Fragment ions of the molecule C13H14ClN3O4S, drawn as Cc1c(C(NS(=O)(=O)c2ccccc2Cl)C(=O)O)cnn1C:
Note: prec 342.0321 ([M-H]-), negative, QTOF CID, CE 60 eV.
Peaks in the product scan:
S (>30%): 77.9653, 126.0117, 189.9738
M (5-30%): 90.0349, 93.0340, 98.9315, 126.9960, 190.9870
